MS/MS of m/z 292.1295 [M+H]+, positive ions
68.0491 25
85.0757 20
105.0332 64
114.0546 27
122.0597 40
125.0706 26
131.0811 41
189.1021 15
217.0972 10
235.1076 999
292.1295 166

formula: C14H17N3O4
precursor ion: C14H18N3O4+
fragments: 235.1076 C12H15N2O3+; 131.0811 C5H11N2O2+; 122.0597 C7H8NO+; 105.0332 C7H5O+
diagnostic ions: 105.0332 = benzoyl
class: Organic acids and derivatives / Carboxylic acids and derivatives
groups: carboxylic acid; amide; primary amine; benzene ring; pyrrolidine
name: Danegaptide
smiles: O=C(NC1CC(C(=O)O)N(C(=O)CN)C1)c1ccccc1
instrument: Orbitrap ID-X
collision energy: NCE 20
